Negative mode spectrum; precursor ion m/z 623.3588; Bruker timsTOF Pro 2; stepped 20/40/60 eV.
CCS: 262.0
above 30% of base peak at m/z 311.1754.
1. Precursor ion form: [2M-H]-
2. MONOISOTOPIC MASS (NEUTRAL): 312.1838
3. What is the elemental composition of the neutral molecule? C19H24N2O2
4. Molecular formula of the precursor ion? C38H47N4O4-
